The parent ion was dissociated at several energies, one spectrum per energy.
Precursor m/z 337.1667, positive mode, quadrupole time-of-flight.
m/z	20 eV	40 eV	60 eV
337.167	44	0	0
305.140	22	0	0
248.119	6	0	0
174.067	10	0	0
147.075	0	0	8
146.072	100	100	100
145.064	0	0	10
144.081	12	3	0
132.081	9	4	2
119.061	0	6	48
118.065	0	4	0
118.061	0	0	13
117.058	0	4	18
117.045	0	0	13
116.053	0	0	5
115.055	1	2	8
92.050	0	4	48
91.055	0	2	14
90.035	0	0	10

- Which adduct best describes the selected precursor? [M+H]+
- Top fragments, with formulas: 305.140 C18H17N4O+, 146.072 C8H8N3+, 144.081 C10H10N+, 117.058 C8H7N+, 117.045 C7H5N2+, 91.055 C7H7+
- What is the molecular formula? C19H20N4O2
- Give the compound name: 1-(3-methoxy-3-phenylazetidin-1-yl)-2-{5-methyl-1H-pyrazolo[3,4-b]pyridin-1-yl}ethan-1-one
- Identify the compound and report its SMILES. C1(OC)(c2ccccc2)CN(C(=O)Cn2ncc3cc(C)cnc32)C1
